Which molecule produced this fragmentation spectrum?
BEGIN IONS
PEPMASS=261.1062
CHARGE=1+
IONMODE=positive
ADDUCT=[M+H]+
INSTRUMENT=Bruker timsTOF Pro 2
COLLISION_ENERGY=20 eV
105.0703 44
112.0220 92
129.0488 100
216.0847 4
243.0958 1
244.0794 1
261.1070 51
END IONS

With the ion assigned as [M+H]+, the free molecule has mass 261.1062 - 1.0073 = 260.0989.
Against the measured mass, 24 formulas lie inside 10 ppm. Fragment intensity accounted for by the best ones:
C11H17FN2O2S -2.1 ppm, 98%
C14H16N2OS +2.3 ppm, 100%
C7H13FN8S +8.2 ppm, 98%
Fragment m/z 243.0958 (C14H15N2S+) is derivable from C14H16N2OS only; C7H13FN8S lacks the atoms for it.
Fragments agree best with C14H16N2OS, which has 8 rings plus double bonds and a +2.3 ppm error.
Peak-by-peak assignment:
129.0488 C5H9N2S+, loss of C9H8O
112.0220 C5H6NS+, loss of C9H11NO
105.0703 C8H9+, loss of C6H8N2OS
The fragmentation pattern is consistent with Cc1ccc(CC(=O)NCc2nc(C)cs2)cc1, formula C14H16N2OS.
Remember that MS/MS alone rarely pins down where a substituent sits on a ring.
